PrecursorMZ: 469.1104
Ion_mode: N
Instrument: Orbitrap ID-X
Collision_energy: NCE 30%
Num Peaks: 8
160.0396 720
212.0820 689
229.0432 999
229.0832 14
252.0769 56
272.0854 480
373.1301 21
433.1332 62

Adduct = [M+Cl]-
Formula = C23H22N4O3S
Fragments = 433.1332 C23H21N4O3S-; 160.0396 C9H6NO2-
Smiles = O=C(CNC(=O)c1ccccc1)NCCSc1ccc(C(=O)Nc2ccccc2)cn1
Name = N-PHENYL-6-({2-[2-(PHENYLFORMAMIDO)ACETAMIDO]ETHYL}SULFANYL)PYRIDINE-3-CARBOXAMIDE
